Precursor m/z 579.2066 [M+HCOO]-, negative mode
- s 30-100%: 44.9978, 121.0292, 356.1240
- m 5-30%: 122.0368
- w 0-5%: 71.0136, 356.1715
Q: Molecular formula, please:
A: C27H34O11
Q: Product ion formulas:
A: 356.1240 C20H20O6-; 121.0292 C7H5O2-; 44.9978 CHO2-
Q: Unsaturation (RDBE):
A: 11
Q: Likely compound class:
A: Lignans, neolignans and related compounds / Lignan glycosides
Q: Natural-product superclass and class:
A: Shikimates and Phenylpropanoids / Lignans / Furofuranoid lignans
Q: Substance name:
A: Phillyrin
Q: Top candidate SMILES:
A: COc1ccc(C2OCC3C(c4ccc(OC5OC(CO)C(O)C(O)C5O)c(OC)c4)OCC23)cc1OC
Q: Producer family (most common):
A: Oleaceae
Q: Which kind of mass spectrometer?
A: Orbitrap ID-X
Q: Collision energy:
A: NCE 60%
